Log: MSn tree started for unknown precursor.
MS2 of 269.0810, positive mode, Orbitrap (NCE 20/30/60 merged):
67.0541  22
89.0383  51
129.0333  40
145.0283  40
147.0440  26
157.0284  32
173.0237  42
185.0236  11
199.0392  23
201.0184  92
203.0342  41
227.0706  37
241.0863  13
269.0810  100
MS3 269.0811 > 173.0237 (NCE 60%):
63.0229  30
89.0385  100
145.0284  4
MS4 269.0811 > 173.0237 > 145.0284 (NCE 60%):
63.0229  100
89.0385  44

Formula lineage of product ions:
C16H13O4+ -(C6H8O)-> C10H5O3+ -(CO)-> C9H5O2+
Question: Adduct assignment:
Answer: [M+H-2H2O]+
Question: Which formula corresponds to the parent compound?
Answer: C16H16O6
Question: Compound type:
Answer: Furanocoumarins
Question: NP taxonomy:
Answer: Shikimates and Phenylpropanoids > Coumarins
Question: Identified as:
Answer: Heraclenol
Question: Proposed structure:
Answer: CC(C)(O)C(O)COc1c2occc2cc2ccc(=O)oc12
